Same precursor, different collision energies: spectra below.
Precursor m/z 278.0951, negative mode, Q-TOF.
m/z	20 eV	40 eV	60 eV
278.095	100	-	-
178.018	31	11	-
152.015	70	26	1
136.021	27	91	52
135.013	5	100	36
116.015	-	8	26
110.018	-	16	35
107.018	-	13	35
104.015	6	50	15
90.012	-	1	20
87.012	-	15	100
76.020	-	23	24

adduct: [M-H]-
fragments: 178.018 C8H3FN2O2-
formula: C13H14FN3O3
smiles: CC(=O)NC(C)(C)c1noc(-c2ccc(O)cc2F)n1
name: N-{2-[5-(2-fluoro-4-hydroxyphenyl)-1,2,4-oxadiazol-3-yl]propan-2-yl}acetamide
